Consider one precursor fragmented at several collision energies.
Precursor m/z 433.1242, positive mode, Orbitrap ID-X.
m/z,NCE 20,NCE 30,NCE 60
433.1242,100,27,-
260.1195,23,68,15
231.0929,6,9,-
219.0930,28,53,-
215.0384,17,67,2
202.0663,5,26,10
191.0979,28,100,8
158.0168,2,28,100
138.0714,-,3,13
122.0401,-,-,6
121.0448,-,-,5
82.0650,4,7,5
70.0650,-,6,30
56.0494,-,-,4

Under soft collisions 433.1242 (C21H20ClF2N4O2+) leads; under hard collisions 158.0168 (C7H6ClFN+) leads.
How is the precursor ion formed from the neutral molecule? [M+H]+. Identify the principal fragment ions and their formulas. 260.1195 C14H15FN3O+; 219.0930 C12H12FN2O+; 215.0384 C9H9ClFN2O+; 202.0663 C12H9FNO+; 191.0979 C11H12FN2+; 158.0168 C7H6ClFN+; 70.0650 C4H8N+. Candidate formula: C21H19ClF2N4O2. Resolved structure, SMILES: O=C(CN1CCC2(CC1)N=C(c1cccc(F)c1)C(=O)N2)Nc1ccc(F)c(Cl)c1.
